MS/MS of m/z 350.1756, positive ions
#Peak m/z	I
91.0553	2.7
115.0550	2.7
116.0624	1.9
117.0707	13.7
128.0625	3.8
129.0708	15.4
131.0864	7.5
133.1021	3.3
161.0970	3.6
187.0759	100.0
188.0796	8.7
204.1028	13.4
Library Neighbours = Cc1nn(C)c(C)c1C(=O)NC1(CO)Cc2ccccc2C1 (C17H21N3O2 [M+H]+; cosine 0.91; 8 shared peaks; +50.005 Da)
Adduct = [M+H]+
Formula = C22H23NO3
Precursor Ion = C22H24NO3+
Diagnostic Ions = 91.0553 = benzyl/tropylium
Smiles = Cc1ccc(C)c2c(C)c(C(=O)NC3(CO)Cc4ccccc4C3)oc12
Name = N-[2-(hydroxymethyl)-2,3-dihydro-1H-inden-2-yl]-3,4,7-trimethyl-1-benzofuran-2-carboxamide
Instrument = Bruker timsTOF Pro 2
Collision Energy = 40 eV
Ccs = 186.6
